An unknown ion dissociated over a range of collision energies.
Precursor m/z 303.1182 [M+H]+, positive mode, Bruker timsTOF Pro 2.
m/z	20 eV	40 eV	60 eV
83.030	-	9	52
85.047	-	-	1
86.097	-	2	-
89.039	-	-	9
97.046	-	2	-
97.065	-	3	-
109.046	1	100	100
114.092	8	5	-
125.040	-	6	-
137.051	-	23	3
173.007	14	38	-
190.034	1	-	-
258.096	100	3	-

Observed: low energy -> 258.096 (C12H17FNO2S+) base peak; high energy -> 109.046 (C7H6F+) base peak.
- Determine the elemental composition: C13H19FN2O3S
- Which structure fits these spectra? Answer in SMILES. CCC(CC)(NS(=O)(=O)c1c(C)cccc1F)C(N)=O
